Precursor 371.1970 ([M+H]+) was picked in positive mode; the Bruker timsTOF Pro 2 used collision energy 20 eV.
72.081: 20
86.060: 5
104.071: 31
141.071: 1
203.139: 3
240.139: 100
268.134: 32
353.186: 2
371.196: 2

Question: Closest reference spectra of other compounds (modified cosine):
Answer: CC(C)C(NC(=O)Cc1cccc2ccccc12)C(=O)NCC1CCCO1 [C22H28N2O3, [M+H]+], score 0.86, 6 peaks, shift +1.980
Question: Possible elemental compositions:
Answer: C21H26N2O4 (+1.3 ppm), C11H24F2N8O4 (+2.3 ppm), C21H26F4O (-6.1 ppm), C19H25F3N2O2 (+7.9 ppm), C18H27F5O2 (-9.2 ppm); 63 CHNOPSFCl formulas within 10 ppm
Question: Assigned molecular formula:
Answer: C21H26N2O4
Question: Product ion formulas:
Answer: 268.134 C17H18NO2+; 240.139 C16H18NO+; 203.139 C9H19N2O3+; 104.071 C4H10NO2+; 86.060 C4H8NO+; 72.081 C4H10N+
Question: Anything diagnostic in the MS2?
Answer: 72.081 = valine immonium
Question: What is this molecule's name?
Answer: 2-methyl-3-{3-methyl-2-[2-(naphthalen-2-yl)acetamido]butanamido}propanoic acid
Question: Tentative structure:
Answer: CC(CNC(=O)C(NC(=O)Cc1ccc2ccccc2c1)C(C)C)C(=O)O
